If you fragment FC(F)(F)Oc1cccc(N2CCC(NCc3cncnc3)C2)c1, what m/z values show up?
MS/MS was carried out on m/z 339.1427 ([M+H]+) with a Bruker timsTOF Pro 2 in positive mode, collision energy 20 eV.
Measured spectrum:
339.144/100, 295.106/87, 245.091/76, 230.080/68, 95.061/63, 228.064/16, 257.090/8, 283.107/7, 190.048/6, 311.113/5, 150.103/3, 264.064/3, 310.119/2, 312.128/2, 204.064/2
